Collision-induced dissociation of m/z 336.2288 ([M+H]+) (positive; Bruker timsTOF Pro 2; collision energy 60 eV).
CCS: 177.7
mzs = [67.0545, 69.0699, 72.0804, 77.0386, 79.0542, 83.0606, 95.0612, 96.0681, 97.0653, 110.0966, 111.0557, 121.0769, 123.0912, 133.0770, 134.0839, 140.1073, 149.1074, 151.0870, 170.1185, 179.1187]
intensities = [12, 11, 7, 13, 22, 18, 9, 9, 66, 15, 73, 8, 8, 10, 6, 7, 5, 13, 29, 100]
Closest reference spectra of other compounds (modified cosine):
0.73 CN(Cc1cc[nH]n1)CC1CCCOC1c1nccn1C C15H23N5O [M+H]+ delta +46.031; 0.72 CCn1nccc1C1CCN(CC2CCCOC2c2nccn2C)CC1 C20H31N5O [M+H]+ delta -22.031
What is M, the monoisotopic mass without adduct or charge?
335.2209
So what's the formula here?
C18H29N3O3
Interpreted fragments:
179.1187 C10H15N2O+, 170.1185 C9H16NO2+, 111.0557 C5H7N2O+, 97.0653 C6H9O+, 79.0542 C6H7+
List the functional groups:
tertiary amine, morpholine, imidazole
Assigned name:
4-{[(2R,3S)-2-(1-methyl-1H-imidazol-2-yl)oxan-3-yl]methyl}-1,9-dioxa-4-azaspiro[5.5]undecane
Give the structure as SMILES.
Cn1ccnc1C1OCCCC1CN1CCOC2(CCOCC2)C1
